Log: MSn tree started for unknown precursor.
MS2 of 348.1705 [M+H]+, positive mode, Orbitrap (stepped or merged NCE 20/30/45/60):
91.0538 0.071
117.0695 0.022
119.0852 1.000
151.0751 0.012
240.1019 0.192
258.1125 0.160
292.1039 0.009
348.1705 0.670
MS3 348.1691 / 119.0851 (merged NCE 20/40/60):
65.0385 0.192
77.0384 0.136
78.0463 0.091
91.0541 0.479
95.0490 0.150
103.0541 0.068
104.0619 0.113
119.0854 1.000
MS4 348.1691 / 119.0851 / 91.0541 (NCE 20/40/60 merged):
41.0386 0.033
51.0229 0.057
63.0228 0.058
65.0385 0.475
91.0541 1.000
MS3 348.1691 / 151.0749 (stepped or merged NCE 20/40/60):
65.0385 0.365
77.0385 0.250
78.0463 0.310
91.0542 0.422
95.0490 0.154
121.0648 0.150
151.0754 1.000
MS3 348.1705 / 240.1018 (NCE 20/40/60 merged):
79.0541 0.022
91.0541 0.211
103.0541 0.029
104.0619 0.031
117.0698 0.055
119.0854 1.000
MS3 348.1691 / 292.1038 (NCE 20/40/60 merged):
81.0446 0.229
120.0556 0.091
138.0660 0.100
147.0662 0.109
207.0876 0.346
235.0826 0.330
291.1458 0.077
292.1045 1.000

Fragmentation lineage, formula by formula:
C21H22N3O2+, minus C12H11N3O2 gives C9H11+, minus C2H4 gives C7H7+
C21H22N3O2+, minus C6H8N2 gives C15H14NO2+
{"formula": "C21H21N3O2", "smiles": "Cc1ccc(C)c(Cn2cccc(C(=O)Nc3cccc(C)n3)c2=O)c1"}
